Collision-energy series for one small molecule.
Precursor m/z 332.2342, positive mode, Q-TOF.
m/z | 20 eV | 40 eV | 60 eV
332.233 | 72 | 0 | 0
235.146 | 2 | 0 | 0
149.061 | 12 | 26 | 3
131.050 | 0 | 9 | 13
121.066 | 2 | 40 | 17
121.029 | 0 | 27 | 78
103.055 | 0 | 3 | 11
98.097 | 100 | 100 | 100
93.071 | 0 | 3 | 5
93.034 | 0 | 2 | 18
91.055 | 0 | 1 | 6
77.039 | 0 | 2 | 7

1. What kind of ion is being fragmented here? [M+H]+
2. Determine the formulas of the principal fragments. 149.061 C9H9O2+; 131.050 C9H7O+; 121.066 C8H9O+; 121.029 C7H5O2+; 103.055 C8H7+; 98.097 C6H12N+; 93.034 C6H5O+
3. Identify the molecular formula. C19H29N3O2
4. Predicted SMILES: CCOc1ccccc1C(=O)N1CCN(CC2CCNCC2)CC1
